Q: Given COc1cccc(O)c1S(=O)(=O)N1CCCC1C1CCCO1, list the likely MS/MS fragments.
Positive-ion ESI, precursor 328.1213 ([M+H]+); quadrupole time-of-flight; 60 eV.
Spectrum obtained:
<moz>142.123 124.113 122.097 109.089 108.021 97.065 96.081 93.034 91.054 83.073 82.066 81.058 80.050 79.055 77.039 70.066</moz>
<int>38 78 13 19 38 12 100 19 20 29 41 14 19 33 26 53</int>
